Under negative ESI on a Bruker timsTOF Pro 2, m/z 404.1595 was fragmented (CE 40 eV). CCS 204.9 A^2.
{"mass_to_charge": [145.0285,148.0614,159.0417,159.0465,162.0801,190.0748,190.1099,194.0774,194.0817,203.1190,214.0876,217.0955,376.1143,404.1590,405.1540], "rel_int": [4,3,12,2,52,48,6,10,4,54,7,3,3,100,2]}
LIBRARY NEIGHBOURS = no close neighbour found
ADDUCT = [M-H]-
CANDIDATE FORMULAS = C16H28N3O7P (+0.7 ppm), C21H22F3N3O2 (+0.9 ppm), C20H24FN3O5 (-8.0 ppm); 117 CHNOPSFCl formulas within 10 ppm
FORMULA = C21H22F3N3O2
PRECURSOR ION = C21H21F3N3O2-
GROUPS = amide; benzene ring; pyrrolidine; trifluoromethyl
SMILES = O=C(c1cc(C(=O)N(Cc2ccc(C(F)(F)F)cc2)C2CC2)c[nH]1)N1CCCC1
NAME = N-cyclopropyl-5-(pyrrolidine-1-carbonyl)-N-{[4-(trifluoromethyl)phenyl]methyl}-1H-pyrrole-3-carboxamide
